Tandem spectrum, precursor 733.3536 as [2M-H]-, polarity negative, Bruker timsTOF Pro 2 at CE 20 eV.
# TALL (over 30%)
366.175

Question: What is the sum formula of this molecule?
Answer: C20H22FN5O
